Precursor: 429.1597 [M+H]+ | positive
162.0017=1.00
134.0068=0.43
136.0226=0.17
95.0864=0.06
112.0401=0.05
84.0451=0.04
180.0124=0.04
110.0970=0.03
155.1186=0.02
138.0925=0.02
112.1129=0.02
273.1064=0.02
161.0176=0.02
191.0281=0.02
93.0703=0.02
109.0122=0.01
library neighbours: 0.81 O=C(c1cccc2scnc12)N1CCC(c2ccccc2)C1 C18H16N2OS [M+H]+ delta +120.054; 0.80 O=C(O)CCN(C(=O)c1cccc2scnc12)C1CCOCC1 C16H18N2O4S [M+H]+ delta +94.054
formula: C21H24N4O4S
fragments: 162.0017 C8H4NOS+, 136.0226 C7H6NS+, 134.0068 C7H4NS+
groups: amide, imide, benzene ring, thiazole
smiles: O=C(CN1C(=O)CCC1=O)NC1CCCCCN(C(=O)c2nc3ccccc3s2)C1
instrument: Bruker timsTOF Pro 2
collision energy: 60 eV
ccs: 198.3
